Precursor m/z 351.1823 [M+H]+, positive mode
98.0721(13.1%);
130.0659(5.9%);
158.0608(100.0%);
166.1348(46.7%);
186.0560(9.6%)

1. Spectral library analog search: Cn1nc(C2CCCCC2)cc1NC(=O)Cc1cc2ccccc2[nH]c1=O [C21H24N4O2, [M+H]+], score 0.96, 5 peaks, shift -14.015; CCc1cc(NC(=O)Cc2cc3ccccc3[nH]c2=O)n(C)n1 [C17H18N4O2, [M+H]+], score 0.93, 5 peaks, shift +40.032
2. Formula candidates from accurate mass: C20H22N4O2 (+2.1 ppm), C10H23FN10OS (-3.1 ppm), C10H20F2N10O2 (+3.3 ppm), C18H32Cl2O2 (-8.3 ppm), C13H27N4O5P (+8.9 ppm); 47 CHNOPSFCl formulas within 10 ppm
3. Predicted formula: C20H22N4O2
4. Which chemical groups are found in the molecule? amide, benzene ring, pyridine, pyrazole
5. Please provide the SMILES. c1(C2CCCC2)cc(NC(=O)Cc2cc3ccccc3[nH]c2=O)n(C)n1
6. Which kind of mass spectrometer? Bruker timsTOF Pro 2
7. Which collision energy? 40 eV
8. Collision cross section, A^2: 191.9
